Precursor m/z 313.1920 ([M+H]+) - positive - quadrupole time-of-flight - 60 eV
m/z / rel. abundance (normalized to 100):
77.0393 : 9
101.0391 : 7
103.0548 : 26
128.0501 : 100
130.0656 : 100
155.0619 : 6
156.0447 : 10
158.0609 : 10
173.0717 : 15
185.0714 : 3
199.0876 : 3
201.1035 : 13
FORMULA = C19H24N2O2
SMILES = CCN(C(=O)c1cncc2ccccc12)C1CCOC(C)(C)C1
NAME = N-(2,2-dimethyloxan-4-yl)-N-ethylisoquinoline-4-carboxamide
